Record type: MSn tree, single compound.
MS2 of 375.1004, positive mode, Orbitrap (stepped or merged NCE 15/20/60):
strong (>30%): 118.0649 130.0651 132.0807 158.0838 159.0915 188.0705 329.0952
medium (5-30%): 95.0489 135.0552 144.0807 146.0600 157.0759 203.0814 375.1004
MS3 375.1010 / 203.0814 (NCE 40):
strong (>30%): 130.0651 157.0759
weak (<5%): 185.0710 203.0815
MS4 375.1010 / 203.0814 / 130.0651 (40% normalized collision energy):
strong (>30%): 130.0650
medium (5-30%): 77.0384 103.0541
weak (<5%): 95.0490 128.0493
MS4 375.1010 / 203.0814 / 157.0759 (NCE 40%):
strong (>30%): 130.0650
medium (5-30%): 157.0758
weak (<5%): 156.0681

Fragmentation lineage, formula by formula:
C18H19N2O5S+, minus C7H8O3S gives C11H11N2O2+, minus C2H3NO2 gives C9H8N+
C18H19N2O5S+, minus C7H8O3S gives C11H11N2O2+, minus CH2O2 gives C10H9N2+
1. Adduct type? [M+H]+
2. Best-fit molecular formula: C18H18N2O5S
3. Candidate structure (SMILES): COc1ccc(S(=O)(=O)NC(Cc2c[nH]c3ccccc23)C(=O)O)cc1
